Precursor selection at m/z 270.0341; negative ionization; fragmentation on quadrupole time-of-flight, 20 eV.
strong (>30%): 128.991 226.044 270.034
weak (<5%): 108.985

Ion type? [M-H]-
Formula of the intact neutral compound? C12H11ClFNO3
Which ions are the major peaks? 226.044 C11H10ClFNO-; 128.991 C6H3ClF-; 108.985 C6H2Cl-
What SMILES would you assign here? O=C(O)C1CCN(C(=O)c2ccc(Cl)cc2F)C1
Identify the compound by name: 1-(4-chloro-2-fluorobenzoyl)pyrrolidine-3-carboxylic acid
